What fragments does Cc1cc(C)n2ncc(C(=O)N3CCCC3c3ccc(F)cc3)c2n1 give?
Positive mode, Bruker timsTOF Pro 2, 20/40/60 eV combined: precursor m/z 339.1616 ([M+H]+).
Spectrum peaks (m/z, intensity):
78.0339 <2> C5H4N+; 119.0608 <3>; 146.0719 <6>; 174.0671 <100> C9H8N3O+; 339.1621 <10> C19H20FN4O+
CCS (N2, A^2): 177.9
